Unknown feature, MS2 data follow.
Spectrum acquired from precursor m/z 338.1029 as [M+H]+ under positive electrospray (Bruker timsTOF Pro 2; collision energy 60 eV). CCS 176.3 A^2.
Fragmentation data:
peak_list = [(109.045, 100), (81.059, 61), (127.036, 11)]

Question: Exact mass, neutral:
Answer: 337.0948
Question: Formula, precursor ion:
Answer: C17H18F2NO2S+
Question: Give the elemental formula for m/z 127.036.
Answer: C7H5F2+
Question: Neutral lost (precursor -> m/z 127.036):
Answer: C10H13NO2S
Question: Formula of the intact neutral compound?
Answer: C17H17F2NO2S
Question: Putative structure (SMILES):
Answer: O=S(=O)(Cc1c(F)cccc1F)NC1(Cc2ccccc2)CC1
